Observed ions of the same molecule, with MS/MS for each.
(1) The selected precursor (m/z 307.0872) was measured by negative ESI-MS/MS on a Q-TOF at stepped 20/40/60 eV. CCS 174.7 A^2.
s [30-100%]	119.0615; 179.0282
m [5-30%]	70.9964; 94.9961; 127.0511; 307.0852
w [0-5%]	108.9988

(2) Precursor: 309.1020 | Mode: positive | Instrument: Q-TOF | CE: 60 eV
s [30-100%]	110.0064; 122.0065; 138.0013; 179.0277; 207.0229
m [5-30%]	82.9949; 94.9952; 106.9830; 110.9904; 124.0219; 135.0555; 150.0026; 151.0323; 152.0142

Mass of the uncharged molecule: 308.0945 from 307.0872 as [M-H]-; 308.0947 from 309.1020 as [M+H]+.
formula: C13H16N4O3S
fragments: from the [M-H]- precursor, 179.0282 C8H7N2OS-, 127.0511 C5H7N2O2-
smiles: C(C)(=O)NCCNC(=O)c1sc2ncn(C)c(=O)c2c1C
